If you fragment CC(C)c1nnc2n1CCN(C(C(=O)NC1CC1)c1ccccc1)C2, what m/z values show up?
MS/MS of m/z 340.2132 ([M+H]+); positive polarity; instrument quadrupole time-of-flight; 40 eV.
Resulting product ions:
> 91.0546	22
> 124.0873	21
> 129.0705	31
> 146.0969	61
> 151.0985	31
> 165.1142	44
> 166.1220	100
> 255.1616	22
